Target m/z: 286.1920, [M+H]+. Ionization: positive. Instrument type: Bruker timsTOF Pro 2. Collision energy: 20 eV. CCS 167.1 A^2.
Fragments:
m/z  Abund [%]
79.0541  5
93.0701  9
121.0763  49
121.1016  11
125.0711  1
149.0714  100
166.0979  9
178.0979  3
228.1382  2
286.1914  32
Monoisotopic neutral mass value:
285.1841
Peak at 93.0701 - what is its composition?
C7H9+
What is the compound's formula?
C17H23N3O
Predicted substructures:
amide, pyrimidine
Tentative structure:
Cc1nccc(CCC(=O)N2CC3(CCC3)C2C2CC2)n1
